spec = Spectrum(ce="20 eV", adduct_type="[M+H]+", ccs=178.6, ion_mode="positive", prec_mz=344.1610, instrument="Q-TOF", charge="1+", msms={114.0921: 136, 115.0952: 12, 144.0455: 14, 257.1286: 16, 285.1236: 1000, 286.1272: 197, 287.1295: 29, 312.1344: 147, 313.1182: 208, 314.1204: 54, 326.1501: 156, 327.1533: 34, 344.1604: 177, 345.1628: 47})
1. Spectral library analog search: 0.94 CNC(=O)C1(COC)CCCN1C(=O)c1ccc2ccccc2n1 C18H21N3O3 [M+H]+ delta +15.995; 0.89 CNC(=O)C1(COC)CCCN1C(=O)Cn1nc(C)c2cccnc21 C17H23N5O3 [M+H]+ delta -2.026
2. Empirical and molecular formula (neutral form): C18H21N3O4
3. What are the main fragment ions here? 326.1501 C18H20N3O3+; 313.1182 C17H17N2O4+; 312.1344 C17H18N3O3+; 285.1236 C16H17N2O3+; 114.0921 C6H12NO+
4. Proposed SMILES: CNC(=O)C1(COC)CCCN1C(=O)c1cc(=O)c2ccccc2[nH]1
